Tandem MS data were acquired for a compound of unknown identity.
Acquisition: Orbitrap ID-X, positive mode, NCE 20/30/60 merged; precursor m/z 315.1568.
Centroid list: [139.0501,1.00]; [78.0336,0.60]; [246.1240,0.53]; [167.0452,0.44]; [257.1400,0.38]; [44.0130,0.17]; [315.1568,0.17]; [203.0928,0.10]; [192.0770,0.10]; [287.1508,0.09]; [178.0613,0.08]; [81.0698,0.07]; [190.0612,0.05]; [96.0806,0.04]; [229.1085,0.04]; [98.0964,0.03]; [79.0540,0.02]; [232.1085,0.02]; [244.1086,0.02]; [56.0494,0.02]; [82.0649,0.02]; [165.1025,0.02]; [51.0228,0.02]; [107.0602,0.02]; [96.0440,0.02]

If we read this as [M+H]+, the neutral should be 315.1568 - 1.0073 = 314.1495 Da.
How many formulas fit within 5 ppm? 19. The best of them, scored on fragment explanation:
C15H18N6O2 +1.3 ppm, 88%
C12H19FN6O3 -2.4 ppm, 85%
C10H19ClN10 +4.0 ppm, 74%
Result: C15H18N6O2 explains the most MS/MS signal at +1.3 ppm, RDBE 10.
The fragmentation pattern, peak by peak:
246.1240 C13H16N3O2+, loss of C2H3N3
192.0770 C9H10N3O2+, loss of C6H9N3
190.0612 C9H8N3O2+, loss of C6H11N3
178.0613 C8H8N3O2+, loss of C7H11N3
98.0964 C6H12N+, loss of C9H7N5O2
96.0806 C6H10N+, loss of C9H9N5O2
81.0698 C6H9+, loss of C9H10N6O2
78.0336 C5H4N+, loss of C10H15N5O2
44.0130 CH2NO+, loss of C14H17N5O
Substructures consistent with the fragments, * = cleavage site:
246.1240 *CC1CCCN(C(=O)c2ccc(C(N)=O)cn2)C1
98.0964 *CC1CCCN(*)C1
96.0806 *CC1CCCN(*)C1
78.0336 *c1ccc(*)nc1
The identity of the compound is NC(=O)c1ccc(C(=O)N2CCCC(Cn3ccnn3)C2)nc1, formula C15H18N6O2.
